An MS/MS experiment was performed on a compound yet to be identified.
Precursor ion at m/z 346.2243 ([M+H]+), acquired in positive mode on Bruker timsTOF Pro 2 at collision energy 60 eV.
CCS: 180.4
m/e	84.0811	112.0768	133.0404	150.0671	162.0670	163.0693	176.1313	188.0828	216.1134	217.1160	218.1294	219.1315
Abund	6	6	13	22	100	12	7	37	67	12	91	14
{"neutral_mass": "345.2165", "precursor_ion": "C18H28N5O2+", "fragments": "218.1294 C12H16N3O+; 216.1134 C12H14N3O+; 188.0828 C10H10N3O+; 176.1313 C11H16N2+; 162.0670 C8H8N3O+; 150.0671 C7H8N3O+; 133.0404 C7H5N2O+; 112.0768 C6H10NO+", "diagnostic_ions": "84.0811 = tetrahydropyridinium (piperidine type)", "formula": "C18H27N5O2", "rdbe": "8", "groups": "amide; aniline nitrogen; urea; pyridine; piperidine", "smiles": "NC(=O)C1CCN(C(=O)NCc2ccnc(N3CCCCC3)c2)CC1"}
